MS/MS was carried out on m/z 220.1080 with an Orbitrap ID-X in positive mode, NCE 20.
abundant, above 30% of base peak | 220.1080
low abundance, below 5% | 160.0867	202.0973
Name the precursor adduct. [M+H]+
Formulas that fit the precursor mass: C11H13N3O2 (-0.2 ppm), C6H14ClN7 (+3.7 ppm)
Molecular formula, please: C11H13N3O2
Number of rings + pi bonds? 7
Functional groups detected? carboxylic acid; pyrazole; pyrimidine
Best-matching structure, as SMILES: Cc1nc2ccnn2c(C)c1CCC(=O)O
Which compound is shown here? 3-{5,7-dimethylpyrazolo[1,5-a]pyrimidin-6-yl}propanoic acid
